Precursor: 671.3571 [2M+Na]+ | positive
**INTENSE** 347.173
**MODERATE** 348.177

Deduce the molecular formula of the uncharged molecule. C20H24N2O2
Instrument: Bruker timsTOF Pro 2
Collision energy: 20 eV
CCS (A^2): 254.1
